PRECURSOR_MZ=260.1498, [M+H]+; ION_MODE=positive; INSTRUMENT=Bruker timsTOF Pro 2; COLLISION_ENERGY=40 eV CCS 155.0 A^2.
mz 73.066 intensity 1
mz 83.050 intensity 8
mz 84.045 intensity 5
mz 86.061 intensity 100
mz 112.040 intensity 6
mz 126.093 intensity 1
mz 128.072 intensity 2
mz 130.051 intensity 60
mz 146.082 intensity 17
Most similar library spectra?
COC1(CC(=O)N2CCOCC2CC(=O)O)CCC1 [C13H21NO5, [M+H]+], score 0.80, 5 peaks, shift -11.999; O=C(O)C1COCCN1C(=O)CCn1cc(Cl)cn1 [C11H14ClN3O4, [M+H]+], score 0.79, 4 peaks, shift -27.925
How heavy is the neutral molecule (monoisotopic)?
259.1420
Possible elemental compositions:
C13H25NS2 (-1.2 ppm), C12H21NO5 (+2.1 ppm), C13H22FNOS (+7.4 ppm), C11H22N3O2P (-9.4 ppm); 7 CHNOPSFCl formulas within 10 ppm
Best-fit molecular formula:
C12H21NO5
Formula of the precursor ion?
C12H22NO5+
Which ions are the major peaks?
146.082 C6H12NO3+; 130.051 C5H8NO3+; 86.061 C4H8NO+
Functional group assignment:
carboxylic acid, amide, methoxy, morpholine
Molecular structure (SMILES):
C(C)(C)(CC(=O)N1CCOCC1CC(=O)O)OC
